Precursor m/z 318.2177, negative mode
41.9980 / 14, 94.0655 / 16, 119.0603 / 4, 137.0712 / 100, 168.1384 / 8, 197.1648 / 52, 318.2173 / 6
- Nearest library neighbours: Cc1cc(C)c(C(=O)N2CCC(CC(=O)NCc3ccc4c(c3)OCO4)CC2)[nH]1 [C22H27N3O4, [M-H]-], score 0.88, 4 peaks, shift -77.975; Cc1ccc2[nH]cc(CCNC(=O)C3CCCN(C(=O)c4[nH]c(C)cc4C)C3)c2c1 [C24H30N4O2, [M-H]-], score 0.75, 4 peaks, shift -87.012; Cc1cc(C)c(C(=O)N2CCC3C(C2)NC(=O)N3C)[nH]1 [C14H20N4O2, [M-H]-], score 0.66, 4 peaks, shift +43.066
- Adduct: [M-H]-
- Formulas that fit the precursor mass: C13H30ClN7 (-0.5 ppm), C11H26FN9O (+1.7 ppm), C18H29N3O2 (-3.1 ppm), C16H28F3N3 (+4.5 ppm)
- Determine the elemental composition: C18H29N3O2
- Diagnostic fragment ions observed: 41.9980 = cyanate
- Translate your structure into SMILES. CCCCNC(=O)CC1CCN(C(=O)c2[nH]c(C)cc2C)CC1
- Instrument: Orbitrap ID-X
- CE: NCE 45%
